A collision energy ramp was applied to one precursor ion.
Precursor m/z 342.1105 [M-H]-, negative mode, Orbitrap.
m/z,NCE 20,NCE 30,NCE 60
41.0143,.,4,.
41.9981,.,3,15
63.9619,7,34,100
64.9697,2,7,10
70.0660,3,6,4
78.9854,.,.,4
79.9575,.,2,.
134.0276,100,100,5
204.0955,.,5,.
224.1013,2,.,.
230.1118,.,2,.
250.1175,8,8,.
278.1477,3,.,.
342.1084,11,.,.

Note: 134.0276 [C4H8NO2S-] is the top peak at low CE, replaced by 63.9619 [O2S-] once the energy is high.
Question: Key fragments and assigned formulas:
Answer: 134.0276 C4H8NO2S-; 63.9619 O2S-; 41.9981 CNO-
Question: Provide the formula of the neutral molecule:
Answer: C12H20F3N3O3S
Question: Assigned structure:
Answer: O=C(NCC1CCN(CC(F)(F)F)C1)N1CCS(=O)(=O)CC1
